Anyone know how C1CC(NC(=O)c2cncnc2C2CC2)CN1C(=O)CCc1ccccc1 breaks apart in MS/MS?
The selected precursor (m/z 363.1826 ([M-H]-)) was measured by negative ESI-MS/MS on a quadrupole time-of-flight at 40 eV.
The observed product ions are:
| Product m/z | rel_int | annotation |
| :--- | :--- | :--- |
| 93.046 | 0.054 | C5H5N2- |
| 111.056 | 0.069 | C5H7N2O- |
| 117.045 | 0.189 | C7H5N2- |
| 119.061 | 1.000 | C7H7N2- |
| 162.092 | 0.021 | C10H12NO- |
| 231.125 | 0.049 | C12H15N4O- |
